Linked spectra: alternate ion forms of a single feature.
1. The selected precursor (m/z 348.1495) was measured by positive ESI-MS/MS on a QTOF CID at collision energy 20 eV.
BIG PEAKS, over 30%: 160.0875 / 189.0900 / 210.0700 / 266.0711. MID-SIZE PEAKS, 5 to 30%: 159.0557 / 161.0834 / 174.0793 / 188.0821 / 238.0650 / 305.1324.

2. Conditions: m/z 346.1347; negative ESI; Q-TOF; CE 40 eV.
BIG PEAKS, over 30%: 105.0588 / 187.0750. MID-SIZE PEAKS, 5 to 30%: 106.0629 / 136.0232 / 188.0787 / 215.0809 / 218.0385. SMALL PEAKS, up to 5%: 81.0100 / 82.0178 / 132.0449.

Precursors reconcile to 347.1422 from 348.1495 as [M+H]+, 347.1420 from 346.1347 as [M-H]-.
Give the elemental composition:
C16H21N5O2S
Give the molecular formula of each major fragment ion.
from the [M+H]+ precursor, 266.0711 C10H12N5O2S+
Molecular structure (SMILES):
O=C(Cn1cnnn1)Nc1cccc(CS(=O)C2CCCCC2)c1
